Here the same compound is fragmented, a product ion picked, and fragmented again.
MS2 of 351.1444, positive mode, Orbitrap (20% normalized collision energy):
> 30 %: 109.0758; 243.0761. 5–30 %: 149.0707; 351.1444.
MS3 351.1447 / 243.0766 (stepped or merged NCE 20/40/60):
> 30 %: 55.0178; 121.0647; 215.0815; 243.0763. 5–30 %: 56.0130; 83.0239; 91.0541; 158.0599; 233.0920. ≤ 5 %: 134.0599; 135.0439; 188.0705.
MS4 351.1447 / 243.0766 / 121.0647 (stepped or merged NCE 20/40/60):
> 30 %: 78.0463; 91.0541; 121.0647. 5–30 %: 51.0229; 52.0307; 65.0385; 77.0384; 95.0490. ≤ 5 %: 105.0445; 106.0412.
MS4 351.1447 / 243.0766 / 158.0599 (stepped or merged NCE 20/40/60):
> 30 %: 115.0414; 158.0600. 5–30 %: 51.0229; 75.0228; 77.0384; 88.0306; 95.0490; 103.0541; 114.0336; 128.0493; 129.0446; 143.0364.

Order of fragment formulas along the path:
C19H19N4O3+, minus C6H8N2 gives C13H11N2O3+
Ion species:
[M+H]+
Formula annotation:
C19H18N4O3
Top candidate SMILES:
c1ccc(C)nc1NC(=O)Cn1cnc(-c2ccc(OC)cc2)cc1=O
